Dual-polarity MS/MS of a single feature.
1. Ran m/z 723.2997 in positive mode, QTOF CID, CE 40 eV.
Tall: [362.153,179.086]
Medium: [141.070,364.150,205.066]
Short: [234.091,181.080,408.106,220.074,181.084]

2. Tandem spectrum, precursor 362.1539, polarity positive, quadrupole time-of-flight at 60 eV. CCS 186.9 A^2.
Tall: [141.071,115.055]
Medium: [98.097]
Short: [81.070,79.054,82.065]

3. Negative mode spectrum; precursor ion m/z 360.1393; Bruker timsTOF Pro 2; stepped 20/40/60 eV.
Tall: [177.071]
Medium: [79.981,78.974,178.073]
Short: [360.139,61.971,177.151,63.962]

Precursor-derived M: 361.1462 from 723.2997 as [2M+H]+; 361.1466 from 362.1539 as [M+H]+; 361.1466 from 360.1393 as [M-H]-.
FORMULA: C18H23N3O3S
FRAGMENTS: from the [M-H]- precursor, 177.071 C6H13N2O2S-; 79.981 H2NO2S-; 78.974 HNO2S-
SMILES: NS(=O)(=O)CC1CCN(C(=O)NCc2ccc3ccccc3c2)CC1
